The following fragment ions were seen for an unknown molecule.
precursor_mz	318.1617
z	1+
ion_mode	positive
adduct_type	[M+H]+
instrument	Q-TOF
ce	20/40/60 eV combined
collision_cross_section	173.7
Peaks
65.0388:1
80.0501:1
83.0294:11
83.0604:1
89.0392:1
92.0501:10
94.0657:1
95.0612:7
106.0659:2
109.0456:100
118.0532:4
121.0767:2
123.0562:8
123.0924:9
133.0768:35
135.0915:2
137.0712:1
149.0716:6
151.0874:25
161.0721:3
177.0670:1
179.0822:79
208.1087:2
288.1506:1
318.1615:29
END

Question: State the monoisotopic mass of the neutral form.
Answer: 317.1540
Question: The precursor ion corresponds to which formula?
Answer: C17H21FN3O2+
Question: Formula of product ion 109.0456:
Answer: C7H6F+
Question: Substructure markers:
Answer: 109.0456 = fluorobenzyl
Question: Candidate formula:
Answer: C17H20FN3O2
Question: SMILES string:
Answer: CN(Cc1ccc(F)cc1)C(=O)c1cn(C)nc1C1CCOC1
